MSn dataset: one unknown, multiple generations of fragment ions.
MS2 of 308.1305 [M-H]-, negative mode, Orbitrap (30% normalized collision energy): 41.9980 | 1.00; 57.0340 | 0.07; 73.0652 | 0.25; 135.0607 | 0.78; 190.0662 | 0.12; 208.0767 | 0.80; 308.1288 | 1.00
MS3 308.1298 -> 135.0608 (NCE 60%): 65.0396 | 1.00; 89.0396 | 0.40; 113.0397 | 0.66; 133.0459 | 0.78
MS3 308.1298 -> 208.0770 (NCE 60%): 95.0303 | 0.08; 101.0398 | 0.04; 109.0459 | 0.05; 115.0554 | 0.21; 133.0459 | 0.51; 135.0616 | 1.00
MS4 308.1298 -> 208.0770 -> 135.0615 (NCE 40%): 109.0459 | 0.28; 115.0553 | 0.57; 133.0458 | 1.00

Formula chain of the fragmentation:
C16H19FNO4- -(C7H11NO4)-> C9H8F-
1. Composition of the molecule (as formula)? C16H20FNO4
2. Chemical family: Phenylpyrrolidines
3. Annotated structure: CC(C)(C)OC(=O)N1CC(C(=O)O)C(c2cccc(F)c2)C1
